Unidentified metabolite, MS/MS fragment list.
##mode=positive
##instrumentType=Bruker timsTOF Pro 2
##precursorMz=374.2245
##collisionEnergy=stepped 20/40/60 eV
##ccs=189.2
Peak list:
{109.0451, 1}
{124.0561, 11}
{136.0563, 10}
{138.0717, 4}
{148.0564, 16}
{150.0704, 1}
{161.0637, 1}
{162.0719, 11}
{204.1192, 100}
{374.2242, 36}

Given [M+H]+, one obtains M = 374.2245 - 1.0073 = 373.2172 Da.
Taking C21H28FN3O2 from the 45 candidates at 10 ppm (+1.8 ppm error, RDBE 9).
Major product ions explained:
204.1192 C13H15FN+, loss of C8H14N2O2
162.0719 C10H9FN+, loss of C11H20N2O2
148.0564 C9H7FN+, loss of C12H22N2O2
136.0563 C8H7FN+, loss of C13H22N2O2
124.0561 C7H7FN+, loss of C14H22N2O2
Structural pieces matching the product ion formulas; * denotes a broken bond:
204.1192 *CN1CC2(CCCC2)c2c(F)cccc21
So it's CC(=O)NC1CCCN(C(=O)CN2CC3(CCCC3)c3c(F)cccc32)C1, which fits C21H28FN3O2.
